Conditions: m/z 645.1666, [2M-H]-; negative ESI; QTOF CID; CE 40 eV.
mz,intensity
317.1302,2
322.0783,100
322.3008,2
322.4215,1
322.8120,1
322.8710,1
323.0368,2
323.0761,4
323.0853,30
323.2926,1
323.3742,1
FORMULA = C15H12F3N3O2
